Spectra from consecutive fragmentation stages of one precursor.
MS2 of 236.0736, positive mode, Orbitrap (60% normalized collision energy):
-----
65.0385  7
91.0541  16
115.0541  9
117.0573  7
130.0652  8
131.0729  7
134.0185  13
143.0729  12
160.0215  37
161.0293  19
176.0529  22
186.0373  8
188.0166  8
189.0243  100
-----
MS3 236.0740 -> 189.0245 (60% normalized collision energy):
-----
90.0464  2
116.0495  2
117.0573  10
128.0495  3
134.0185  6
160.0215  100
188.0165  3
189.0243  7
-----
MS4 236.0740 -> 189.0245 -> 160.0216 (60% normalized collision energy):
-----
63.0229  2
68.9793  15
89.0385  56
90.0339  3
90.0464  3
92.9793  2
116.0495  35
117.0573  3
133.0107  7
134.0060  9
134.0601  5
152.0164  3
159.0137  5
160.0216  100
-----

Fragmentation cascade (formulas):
C12H14NO2S+ -(C2H7O)-> C10H7NOS+ -(CHO)-> C9H6NS+
Adduct	[M+H]+
Formula	C12H13NO2S
Smiles	COC(=O)c1sccc1-n1c(C)ccc1C
